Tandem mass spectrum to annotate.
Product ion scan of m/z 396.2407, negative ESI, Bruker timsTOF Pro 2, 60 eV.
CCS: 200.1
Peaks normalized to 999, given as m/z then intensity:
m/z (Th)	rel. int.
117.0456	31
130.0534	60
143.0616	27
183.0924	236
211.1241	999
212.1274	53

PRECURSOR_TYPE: [M-H]-. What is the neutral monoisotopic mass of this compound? 397.2478. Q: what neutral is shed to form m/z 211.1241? C8H15N3O2. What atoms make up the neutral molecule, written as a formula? C22H31N5O2. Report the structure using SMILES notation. C1CC(O)CN1C1CN(C(=O)NC(c2nc3ccccc3[nH]2)C2CCCCC2)C1. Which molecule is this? N-[(1H-1,3-benzodiazol-2-yl)(cyclohexyl)methyl]-3-[(3R)-3-hydroxypyrrolidin-1-yl]azetidine-1-carboxamide.
